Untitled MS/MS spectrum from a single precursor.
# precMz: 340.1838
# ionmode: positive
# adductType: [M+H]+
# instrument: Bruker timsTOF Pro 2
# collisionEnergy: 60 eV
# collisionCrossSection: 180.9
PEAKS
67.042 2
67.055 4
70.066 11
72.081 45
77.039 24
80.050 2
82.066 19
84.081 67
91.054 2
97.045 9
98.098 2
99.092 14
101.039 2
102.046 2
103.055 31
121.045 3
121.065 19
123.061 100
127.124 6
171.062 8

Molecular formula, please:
C17H23F2N3O2
Give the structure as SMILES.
Cc1ccc(OC(F)F)c(CNC(=O)N2CCN3CCC2CC3)c1
